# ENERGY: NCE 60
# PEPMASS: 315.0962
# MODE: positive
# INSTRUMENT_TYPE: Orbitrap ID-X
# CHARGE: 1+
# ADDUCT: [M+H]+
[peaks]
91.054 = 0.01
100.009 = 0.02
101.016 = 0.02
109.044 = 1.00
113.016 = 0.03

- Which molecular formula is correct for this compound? C17H15FN2OS
- Main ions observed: 113.016 C4H5N2S+; 109.044 C7H6F+
- In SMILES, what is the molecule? Fc1ccccc1COc1ccccc1CNc1nccs1
- Title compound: N-{2-[(2-fluorobenzyl)oxy]benzyl}-N-(1,3-thiazol-2-yl)amine
